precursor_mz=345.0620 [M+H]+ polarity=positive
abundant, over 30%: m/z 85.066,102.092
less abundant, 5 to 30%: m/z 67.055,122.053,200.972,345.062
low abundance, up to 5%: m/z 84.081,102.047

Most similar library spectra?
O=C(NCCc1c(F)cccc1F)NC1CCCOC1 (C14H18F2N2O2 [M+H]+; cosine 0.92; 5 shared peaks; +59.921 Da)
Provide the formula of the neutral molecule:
C14H18BrFN2O2
Assign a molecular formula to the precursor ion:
C14H19BrFN2O2+
Annotated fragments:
200.972 C8H7BrF+, 122.053 C8H7F+, 102.092 C5H12NO+, 85.066 C5H9O+, 67.055 C5H7+
Which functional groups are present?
urea; benzene ring; aryl fluoride; aryl bromide
Structure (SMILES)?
O=C(NCCc1cc(Br)ccc1F)NC1CCCOC1
Record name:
3-[2-(5-bromo-2-fluorophenyl)ethyl]-1-(oxan-3-yl)urea
MS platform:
Bruker timsTOF Pro 2
Collision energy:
stepped 20/40/60 eV
